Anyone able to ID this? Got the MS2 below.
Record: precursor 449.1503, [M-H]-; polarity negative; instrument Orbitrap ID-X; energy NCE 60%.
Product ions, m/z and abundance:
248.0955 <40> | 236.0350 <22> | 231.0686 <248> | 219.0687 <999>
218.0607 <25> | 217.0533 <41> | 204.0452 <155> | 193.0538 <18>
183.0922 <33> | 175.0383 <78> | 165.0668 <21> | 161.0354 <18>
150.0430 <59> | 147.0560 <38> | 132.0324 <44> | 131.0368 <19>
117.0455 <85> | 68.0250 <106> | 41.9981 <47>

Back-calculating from [M-H]-, 449.1503 + 1.0073 yields a neutral mass of 450.1576 Da.
5 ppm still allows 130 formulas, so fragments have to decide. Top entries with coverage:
C18H20F2N8O4 0.0 ppm, 100%
C13H26N10O4S2 -0.9 ppm, 100%
C23H23ClN6O2 +1.1 ppm, 100%
C22H23N6O3P +1.4 ppm, 100%
Fragment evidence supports C23H23ClN6O2 and C18H20F2N8O4 equally; accepted formula C23H23ClN6O2 at +1.1 ppm with RDBE 15.
So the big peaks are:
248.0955 C13H15ClN3-, loss of C10H7N3O2
231.0686 C13H12ClN2-, loss of C10H10N4O2
219.0687 C12H12ClN2-, loss of C11H10N4O2
217.0533 C12H10ClN2-, loss of C11H12N4O2
117.0455 C7H5N2-, loss of C16H17ClN4O2
68.0250 C2H2N3-, loss of C21H20ClN3O2
41.9981 CNO-, loss of C22H22ClN5O; cyanate
Q: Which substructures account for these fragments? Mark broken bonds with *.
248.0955 *N1CCCC1(C)c1nc2c(C)c(Cl)ccc2[nH]1
231.0686 *CCCC(*)(C)c1nc2c(C)c(Cl)ccc2[nH]1
219.0687 *CCC(*)(C)c1nc2c(C)c(Cl)ccc2[nH]1
217.0533 *CCC(*)(C)c1nc2c(C)c(Cl)ccc2[nH]1
Which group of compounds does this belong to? Organoheterocyclic compounds > Azoles > Triazoles
Result: Nemorexant | C23H23ClN6O2 | COc1ccc(-n2nccn2)c(C(=O)N2CCCC2(C)c2nc3c(C)c(Cl)ccc3[nH]2)c1
